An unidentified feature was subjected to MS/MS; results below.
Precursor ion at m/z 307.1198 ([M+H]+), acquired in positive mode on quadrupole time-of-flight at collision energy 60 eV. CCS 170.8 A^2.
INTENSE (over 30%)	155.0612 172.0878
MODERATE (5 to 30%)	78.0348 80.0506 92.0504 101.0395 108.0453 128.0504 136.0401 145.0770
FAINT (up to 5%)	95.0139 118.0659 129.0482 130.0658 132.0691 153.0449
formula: C17H14N4O2
smiles: Cc1cc(=O)c(C(=O)Nc2ccc(-c3ccccn3)cn2)c[nH]1
